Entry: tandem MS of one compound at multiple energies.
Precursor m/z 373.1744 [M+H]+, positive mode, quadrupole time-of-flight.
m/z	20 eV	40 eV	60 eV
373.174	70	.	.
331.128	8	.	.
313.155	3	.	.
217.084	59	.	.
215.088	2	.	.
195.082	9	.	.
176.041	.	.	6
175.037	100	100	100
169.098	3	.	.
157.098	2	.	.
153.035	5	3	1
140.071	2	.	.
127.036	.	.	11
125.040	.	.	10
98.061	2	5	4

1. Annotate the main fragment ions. 217.084 C11H12F3O+; 175.037 C8H6F3O+
2. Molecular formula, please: C18H23F3N2O3
3. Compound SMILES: CC(C)Oc1ccc(CNC(=O)CC2CCCC(=O)N2)c(C(F)(F)F)c1
